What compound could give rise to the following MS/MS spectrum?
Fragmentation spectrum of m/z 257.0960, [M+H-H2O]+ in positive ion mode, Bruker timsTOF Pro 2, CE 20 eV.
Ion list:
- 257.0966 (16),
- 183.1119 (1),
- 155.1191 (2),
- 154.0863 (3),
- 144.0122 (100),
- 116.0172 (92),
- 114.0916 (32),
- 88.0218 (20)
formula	C11H18N2O4S
smiles	CC(C)(CCC(=O)O)NC(=O)CN1CSCC1=O
